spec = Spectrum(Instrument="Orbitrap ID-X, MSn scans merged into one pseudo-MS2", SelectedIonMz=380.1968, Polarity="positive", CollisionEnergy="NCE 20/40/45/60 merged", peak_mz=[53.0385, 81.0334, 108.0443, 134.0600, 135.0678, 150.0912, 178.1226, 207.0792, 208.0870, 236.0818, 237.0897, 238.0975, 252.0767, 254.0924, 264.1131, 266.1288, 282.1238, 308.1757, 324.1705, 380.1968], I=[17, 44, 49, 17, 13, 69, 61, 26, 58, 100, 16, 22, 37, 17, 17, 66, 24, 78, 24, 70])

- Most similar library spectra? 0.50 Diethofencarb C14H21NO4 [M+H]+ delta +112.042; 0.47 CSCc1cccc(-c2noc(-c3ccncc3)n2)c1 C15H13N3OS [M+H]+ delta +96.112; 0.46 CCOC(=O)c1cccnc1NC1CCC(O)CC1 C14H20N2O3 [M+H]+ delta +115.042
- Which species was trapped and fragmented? [M+H]+
- Neutral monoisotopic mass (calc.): 379.1896
- Possible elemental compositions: C22H25N3O3 (-0.2 ppm), C16H26N7O2P (+2.5 ppm), C17H34ClN3S2 (+3.3 ppm); 28 CHNOPSFCl formulas within 5 ppm
- Molecular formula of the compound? C22H25N3O3
- Structure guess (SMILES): CCCN(c1ccc(OCC)cc1)c1nc(C(=O)OCC)nc2ccccc12
